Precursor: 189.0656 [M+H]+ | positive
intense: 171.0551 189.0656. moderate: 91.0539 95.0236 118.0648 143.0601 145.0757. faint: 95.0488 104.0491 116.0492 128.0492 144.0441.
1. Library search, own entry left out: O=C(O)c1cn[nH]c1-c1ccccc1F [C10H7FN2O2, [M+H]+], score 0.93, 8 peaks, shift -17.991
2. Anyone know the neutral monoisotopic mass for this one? 188.0586
3. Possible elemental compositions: C10H8N2O2 (-1.4 ppm), C7H12ClF3 (+1.9 ppm), C5H9ClN6 (+3.2 ppm)
4. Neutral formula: C10H8N2O2
5. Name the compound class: Organoheterocyclic compounds > Azoles
6. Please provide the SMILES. O=C(O)c1ccnn1-c1ccccc1
7. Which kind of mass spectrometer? Orbitrap ID-X
8. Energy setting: NCE 30
